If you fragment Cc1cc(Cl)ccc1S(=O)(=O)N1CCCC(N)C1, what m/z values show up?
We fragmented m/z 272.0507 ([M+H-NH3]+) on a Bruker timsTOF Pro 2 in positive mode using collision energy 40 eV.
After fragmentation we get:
+++ [above 30% of base peak]: m/z 82.067 [C5H8N+]; 89.040 [C7H5+]; 113.015 [C6H6Cl+]; 125.016 [C7H6Cl+]
++ [5-30%]: m/z 153.094
Ion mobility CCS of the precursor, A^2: 152.3
